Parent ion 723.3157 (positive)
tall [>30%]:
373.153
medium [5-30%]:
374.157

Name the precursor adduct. [2M+Na]+. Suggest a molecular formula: C21H22N2O3. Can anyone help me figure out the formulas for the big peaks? 373.153 C21H22N2NaO3+. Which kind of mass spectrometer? Bruker timsTOF Pro 2. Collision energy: stepped 20/40/60 eV. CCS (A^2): 261.2.
